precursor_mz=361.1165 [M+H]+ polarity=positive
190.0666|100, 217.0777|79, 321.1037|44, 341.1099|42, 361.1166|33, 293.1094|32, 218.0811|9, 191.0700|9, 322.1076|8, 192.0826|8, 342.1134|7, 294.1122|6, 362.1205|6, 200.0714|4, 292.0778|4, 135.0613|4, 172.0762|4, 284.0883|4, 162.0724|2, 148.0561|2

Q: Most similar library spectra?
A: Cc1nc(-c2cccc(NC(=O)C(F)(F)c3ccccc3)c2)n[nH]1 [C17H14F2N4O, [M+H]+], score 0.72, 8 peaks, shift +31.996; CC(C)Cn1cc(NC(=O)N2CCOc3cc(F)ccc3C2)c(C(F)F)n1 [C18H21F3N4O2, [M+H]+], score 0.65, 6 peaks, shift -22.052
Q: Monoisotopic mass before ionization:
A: 360.1086
Q: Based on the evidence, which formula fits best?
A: C19H15F3N2O2
Q: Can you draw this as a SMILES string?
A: O=C(NCCc1coc(-c2ccc(F)cc2)n1)C(F)(F)c1ccccc1
Q: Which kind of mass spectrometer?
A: Bruker timsTOF Pro 2
Q: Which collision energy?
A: 20 eV
Q: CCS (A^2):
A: 178.2
